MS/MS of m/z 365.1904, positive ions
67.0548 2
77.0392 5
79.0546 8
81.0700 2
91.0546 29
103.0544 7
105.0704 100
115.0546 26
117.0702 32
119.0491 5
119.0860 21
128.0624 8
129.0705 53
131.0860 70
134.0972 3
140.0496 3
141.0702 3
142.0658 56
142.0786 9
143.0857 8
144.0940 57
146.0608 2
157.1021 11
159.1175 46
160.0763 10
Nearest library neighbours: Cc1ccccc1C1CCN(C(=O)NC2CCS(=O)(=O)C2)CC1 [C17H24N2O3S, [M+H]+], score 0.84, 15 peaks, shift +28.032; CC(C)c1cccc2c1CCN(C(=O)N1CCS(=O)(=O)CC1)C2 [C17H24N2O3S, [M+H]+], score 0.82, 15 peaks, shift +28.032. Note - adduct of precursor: [M+H]+. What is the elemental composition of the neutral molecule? C19H28N2O3S. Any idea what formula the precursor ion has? C19H29N2O3S+. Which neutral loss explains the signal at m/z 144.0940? C8H17N2O3S. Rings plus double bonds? 7. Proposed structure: Cc1ccc(C2CC(C)N(C(=O)NCC3CCCCS3(=O)=O)C2)cc1. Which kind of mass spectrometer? Bruker timsTOF Pro 2. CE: 60 eV. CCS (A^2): 191.3.
